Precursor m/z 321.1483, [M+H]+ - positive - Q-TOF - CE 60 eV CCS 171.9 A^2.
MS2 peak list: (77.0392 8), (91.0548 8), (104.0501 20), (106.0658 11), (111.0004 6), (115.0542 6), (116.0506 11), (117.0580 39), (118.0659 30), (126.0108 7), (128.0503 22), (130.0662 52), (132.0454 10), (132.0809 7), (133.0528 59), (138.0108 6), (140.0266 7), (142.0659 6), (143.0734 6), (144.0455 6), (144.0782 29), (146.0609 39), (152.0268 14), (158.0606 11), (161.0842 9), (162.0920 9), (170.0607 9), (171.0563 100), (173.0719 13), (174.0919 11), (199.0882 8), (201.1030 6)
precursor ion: C16H22ClN4O+
fragments: 146.0609 C9H8NO+; 130.0662 C9H8N+; 117.0580 C8H7N+
formula: C16H21ClN4O
rdbe: 8
smiles: CCN(C(=O)c1cn(CCC(C)C)nn1)c1ccccc1Cl
